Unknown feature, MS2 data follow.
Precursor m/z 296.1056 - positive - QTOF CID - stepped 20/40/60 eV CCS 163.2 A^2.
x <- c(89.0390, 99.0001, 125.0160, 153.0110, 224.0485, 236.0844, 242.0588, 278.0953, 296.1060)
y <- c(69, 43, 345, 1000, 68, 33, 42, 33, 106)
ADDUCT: [M+H]+
NEUTRAL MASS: 295.0975
PRECURSOR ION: C15H19ClNO3+
FRAGMENTS: 278.0953 C15H17ClNO2+; 242.0588 C11H13ClNO3+; 236.0844 C13H15ClNO+; 224.0485 C11H11ClNO2+; 153.0110 C8H6ClO+; 125.0160 C7H6Cl+; 89.0390 C7H5+
NEUTRAL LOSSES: H2O (water) to 278.0953; C2H4O2 (acetic acid) to 236.0844
DIAGNOSTIC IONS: 125.0160 = chlorobenzyl
FORMULA: C15H18ClNO3
RDBE: 7
GROUPS: carboxylic acid; amide; benzene ring; aryl chloride
SMILES: Cc1cccc(C(=O)N(CCC(=O)O)CC2CC2)c1Cl
